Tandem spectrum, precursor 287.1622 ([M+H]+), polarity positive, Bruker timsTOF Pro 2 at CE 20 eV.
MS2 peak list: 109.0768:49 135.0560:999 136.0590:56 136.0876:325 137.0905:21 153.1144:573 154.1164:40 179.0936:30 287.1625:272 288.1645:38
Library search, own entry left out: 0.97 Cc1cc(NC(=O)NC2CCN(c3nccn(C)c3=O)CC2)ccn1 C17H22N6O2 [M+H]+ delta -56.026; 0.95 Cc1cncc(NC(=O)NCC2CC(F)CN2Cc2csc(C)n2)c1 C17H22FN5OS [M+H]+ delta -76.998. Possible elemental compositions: C14H18N6O (+2.5 ppm), C10H23FN2O6 (+3.2 ppm), C12H23N4O2P (-3.3 ppm), C19H20F2 (+5.6 ppm); 19 CHNOPSFCl formulas within 10 ppm. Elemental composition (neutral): C14H18N6O. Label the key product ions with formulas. 153.1144 C7H13N4+, 136.0876 C7H10N3+, 135.0560 C7H7N2O+, 109.0768 C6H9N2+. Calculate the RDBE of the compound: 9. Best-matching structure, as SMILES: Cc1nc2n(n1)CCCC2NC(=O)Nc1cnccc1C.
